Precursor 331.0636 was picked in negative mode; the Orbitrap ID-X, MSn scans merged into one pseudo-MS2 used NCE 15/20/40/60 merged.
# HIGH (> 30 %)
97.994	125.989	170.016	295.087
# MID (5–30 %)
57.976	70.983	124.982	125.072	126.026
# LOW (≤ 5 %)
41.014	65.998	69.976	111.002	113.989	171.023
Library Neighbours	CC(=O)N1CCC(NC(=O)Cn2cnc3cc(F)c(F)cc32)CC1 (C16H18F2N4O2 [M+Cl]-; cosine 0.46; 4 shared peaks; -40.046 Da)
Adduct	[M+Cl]-
Candidate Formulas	C12H16N4O3S (-0.4 ppm), C11H18ClFN2O4 (+1.0 ppm), C10H10F2N8O (-1.2 ppm), C13H9FN8 (+2.6 ppm), C14H17ClN2O3 (+4.8 ppm); 19 CHNOPSFCl formulas within 5 ppm
Formula	C12H16N4O3S
Smiles	O(CC)C(=O)c1ncn2nc(NCC3CCCO3)sc12
